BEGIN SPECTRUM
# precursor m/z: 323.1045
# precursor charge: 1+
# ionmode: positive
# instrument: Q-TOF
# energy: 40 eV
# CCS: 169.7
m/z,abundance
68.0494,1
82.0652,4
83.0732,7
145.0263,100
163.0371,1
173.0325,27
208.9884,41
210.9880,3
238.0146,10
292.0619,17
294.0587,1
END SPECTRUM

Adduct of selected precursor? [M+H]+
What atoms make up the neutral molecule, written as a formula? C13H17F3N2O2S
Functional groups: secondary amine; sulfonamide; benzene ring; piperidine; trifluoromethyl
SMILES: CNC1CCCN(S(=O)(=O)c2cccc(C(F)(F)F)c2)C1
